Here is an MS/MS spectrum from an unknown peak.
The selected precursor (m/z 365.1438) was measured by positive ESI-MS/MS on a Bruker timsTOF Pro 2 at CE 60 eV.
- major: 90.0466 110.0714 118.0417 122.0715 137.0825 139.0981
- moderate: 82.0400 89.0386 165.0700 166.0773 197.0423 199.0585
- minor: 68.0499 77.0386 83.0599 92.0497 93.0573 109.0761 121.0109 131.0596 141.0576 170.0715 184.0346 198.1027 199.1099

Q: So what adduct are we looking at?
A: [M+H]+
Q: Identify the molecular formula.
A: C20H20N4OS
Q: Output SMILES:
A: O=C(NCc1nnc2n1CCC2)C(Sc1ccccc1)c1ccccc1
Q: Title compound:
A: 2-phenyl-2-(phenylsulfanyl)-N-({5H,6H,7H-pyrrolo[2,1-c][1,2,4]triazol-3-yl}methyl)acetamide
